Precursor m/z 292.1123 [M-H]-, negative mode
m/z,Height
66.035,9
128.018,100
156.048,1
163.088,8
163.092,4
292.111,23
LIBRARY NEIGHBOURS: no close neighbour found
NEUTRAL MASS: 293.1198
CANDIDATE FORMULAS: C14H19N3O2S (-0.8 ppm), C12H21FNO4P (+1.2 ppm), C11H17F2N3O4 (+2.9 ppm), C11H17F6NO (-6.3 ppm), C10H15N9S (+8.4 ppm); 29 CHNOPSFCl formulas within 10 ppm
FORMULA: C14H19N3O2S
FRAGMENTS: 163.088 C9H11N2O-; 128.018 C5H6NOS-; 66.035 C4H4N-
GROUPS: amide; thiazole
SMILES: Cc1sc(=O)n(CCC(=O)NCCn2cccc2)c1C
INSTRUMENT: Bruker timsTOF Pro 2
COLLISION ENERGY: stepped 20/40/60 eV
CCS: 170.5
